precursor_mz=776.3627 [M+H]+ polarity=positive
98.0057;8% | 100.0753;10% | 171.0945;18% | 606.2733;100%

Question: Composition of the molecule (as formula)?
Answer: C40H53N7O5S2
Question: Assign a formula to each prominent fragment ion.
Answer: 606.2733 C32H40N5O5S+, 171.0945 C8H15N2S+, 100.0753 C5H10NO+, 98.0057 C4H4NS+
Question: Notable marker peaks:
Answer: 100.0753 = methylene-morpholinium
Question: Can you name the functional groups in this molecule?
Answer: amide, tertiary amine, urea, carbamate, benzene ring, morpholine, thiazole
Question: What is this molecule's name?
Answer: Cobicistat
Question: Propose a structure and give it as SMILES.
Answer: C(CC(NC(=O)N(C)Cc1csc(C(C)C)n1)C(=O)NC(CCC(Cc1ccccc1)NC(=O)OCc1cncs1)Cc1ccccc1)N1CCOCC1
Question: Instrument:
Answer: Orbitrap ID-X
Question: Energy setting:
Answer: NCE 20
